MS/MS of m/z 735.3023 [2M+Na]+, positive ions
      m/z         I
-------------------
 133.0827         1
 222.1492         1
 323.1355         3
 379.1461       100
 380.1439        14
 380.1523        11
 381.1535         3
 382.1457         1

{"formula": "C20H24N2O2S", "smiles": "CC(C)(C)NC(=O)c1ccc(C(=O)N2CCCC2c2cccs2)cc1", "instrument": "Bruker timsTOF Pro 2", "collision_energy": "40 eV", "ccs": "275.9"}
